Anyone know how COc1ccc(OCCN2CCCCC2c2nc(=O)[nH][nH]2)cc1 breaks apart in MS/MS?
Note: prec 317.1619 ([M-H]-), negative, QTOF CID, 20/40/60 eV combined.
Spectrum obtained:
{"mz": [108.0221,123.0455,193.1095,317.1620],
 "I": [100,33,24,6],
 "assignment": ["C4H2N3O-","C7H7O2-","C9H13N4O-","C16H21N4O3-"]}
Ion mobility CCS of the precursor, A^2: 177.2
